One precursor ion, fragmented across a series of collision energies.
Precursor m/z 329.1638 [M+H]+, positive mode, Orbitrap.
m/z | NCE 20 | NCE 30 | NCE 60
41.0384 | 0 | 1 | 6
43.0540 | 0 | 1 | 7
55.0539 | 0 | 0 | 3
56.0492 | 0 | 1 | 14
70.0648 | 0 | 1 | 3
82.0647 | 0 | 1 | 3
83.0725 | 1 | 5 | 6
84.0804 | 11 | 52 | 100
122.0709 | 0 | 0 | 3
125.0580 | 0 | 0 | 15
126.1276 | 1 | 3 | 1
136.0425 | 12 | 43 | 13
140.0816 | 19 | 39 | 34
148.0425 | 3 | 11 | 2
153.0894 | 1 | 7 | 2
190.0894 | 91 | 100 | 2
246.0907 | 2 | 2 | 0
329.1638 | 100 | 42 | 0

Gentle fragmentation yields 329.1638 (C14H25N4O3S+) as the main ion, while stronger fragmentation makes 84.0804 (C5H10N+) the main ion.
Question: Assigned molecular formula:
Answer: C14H24N4O3S
Question: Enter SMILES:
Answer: c1(OC2CCCN(S(=O)(=O)CCC)C2)nccnc1N(C)C
